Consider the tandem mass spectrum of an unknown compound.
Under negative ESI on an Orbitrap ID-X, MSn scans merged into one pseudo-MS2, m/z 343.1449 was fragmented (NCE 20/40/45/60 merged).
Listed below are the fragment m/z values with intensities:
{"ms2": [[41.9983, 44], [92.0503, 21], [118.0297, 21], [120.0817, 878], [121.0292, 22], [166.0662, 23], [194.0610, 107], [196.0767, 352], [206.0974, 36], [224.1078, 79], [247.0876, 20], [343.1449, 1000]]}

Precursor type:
[M-H]-
Write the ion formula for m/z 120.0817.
C8H10N-
To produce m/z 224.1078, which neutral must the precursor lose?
C7H5NO
Deduce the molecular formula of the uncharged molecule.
C22H20N2O2
Compute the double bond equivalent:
14
Elucidated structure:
Cc1cccc(C)c1NC(=O)c1ccccc1NC(=O)c1ccccc1
